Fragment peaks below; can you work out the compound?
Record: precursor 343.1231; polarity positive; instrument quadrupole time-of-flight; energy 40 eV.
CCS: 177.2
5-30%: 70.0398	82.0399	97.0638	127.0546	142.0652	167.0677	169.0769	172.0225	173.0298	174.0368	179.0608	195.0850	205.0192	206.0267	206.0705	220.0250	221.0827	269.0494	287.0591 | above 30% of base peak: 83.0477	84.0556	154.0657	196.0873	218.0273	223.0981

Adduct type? [M+H]+
Monoisotopic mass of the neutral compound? 342.1150
Which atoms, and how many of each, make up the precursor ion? C17H19N4O2S+
Main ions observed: 218.0273 C11H8NO2S+; 154.0657 C11H8N+; 84.0556 C3H6N3+
Any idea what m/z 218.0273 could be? C11H8NO2S+
Interpret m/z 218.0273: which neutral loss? C6H11N3
Write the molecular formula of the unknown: C17H18N4O2S
Degree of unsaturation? 11
Functional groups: aniline nitrogen; sulfonamide; benzene ring
Assigned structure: CC(C)Cn1ncnc1CN1c2cccc3cccc(c23)S1(=O)=O
